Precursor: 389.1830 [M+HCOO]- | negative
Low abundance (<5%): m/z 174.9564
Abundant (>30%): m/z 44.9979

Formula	C18H24N4O3
Smiles	CCOc1ccc(CN2CCC(NC(=O)NCc3ccco3)C2)cn1
Name	3-{1-[(6-ETHOXYPYRIDIN-3-YL)METHYL]PYRROLIDIN-3-YL}-1-[(FURAN-2-YL)METHYL]UREA
Instrument	Orbitrap ID-X
Collision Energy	NCE 20
